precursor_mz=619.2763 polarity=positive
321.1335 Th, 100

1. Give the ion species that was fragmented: [2M+Na]+
2. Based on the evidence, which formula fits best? C16H18N4O2
3. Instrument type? Bruker timsTOF Pro 2
4. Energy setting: stepped 20/40/60 eV
5. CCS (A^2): 233.4
